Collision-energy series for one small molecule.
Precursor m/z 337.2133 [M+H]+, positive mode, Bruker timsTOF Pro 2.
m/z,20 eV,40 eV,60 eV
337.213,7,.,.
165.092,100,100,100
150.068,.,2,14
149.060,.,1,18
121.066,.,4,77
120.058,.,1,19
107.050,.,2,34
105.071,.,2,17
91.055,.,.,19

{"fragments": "165.092 C10H13O2+; 150.068 C9H10O2+; 149.060 C9H9O2+; 121.066 C8H9O+; 120.058 C8H8O+; 107.050 C7H7O+; 105.071 C8H9+; 91.055 C7H7+", "formula": "C18H28N2O4", "smiles": "COc1cc(C)c(CN(C)C(=O)C2(OC)CCNCC2)cc1OC"}
